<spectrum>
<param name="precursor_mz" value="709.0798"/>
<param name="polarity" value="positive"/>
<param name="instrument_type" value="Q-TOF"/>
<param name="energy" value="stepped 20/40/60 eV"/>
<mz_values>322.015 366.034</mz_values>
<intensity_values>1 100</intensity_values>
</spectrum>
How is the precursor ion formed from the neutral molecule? [2M+Na]+
Neutral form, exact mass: 343.0449
Suggest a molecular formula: C16H13N3O2S2
What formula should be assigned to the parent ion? C32H26N6NaO4S4+
Equivalents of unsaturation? 12
